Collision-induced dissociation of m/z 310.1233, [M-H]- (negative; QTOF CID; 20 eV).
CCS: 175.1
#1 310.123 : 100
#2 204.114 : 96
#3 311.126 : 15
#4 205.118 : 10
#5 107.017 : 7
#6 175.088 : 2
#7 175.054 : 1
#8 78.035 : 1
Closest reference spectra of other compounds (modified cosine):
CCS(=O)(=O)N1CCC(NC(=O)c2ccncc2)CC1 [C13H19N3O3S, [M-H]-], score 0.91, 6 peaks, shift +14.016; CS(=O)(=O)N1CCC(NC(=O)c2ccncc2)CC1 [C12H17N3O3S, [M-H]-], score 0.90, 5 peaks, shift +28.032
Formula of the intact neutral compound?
C14H21N3O3S
Major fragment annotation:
204.114 C11H14N3O-, 107.017 C3H7O2S-
SMILES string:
CCCS(=O)(=O)N1CCC(NC(=O)c2ccncc2)CC1
